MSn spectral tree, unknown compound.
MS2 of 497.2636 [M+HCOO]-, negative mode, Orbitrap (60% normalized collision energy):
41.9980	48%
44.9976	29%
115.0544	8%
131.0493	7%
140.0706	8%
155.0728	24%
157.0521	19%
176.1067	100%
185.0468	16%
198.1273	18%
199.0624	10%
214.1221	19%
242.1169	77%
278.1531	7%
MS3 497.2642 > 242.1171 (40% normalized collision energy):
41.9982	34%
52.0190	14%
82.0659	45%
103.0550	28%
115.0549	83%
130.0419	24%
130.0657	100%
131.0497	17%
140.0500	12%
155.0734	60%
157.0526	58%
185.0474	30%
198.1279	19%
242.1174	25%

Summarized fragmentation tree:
C28H37N2O6- -(C13H21NO4)-> C15H16NO2-
Identify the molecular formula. C27H36N2O4
Proposed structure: COC(=O)C(CC(C)C)NC(=O)C(Cc1ccccc1)NC(=O)c1ccc(C(C)(C)C)cc1
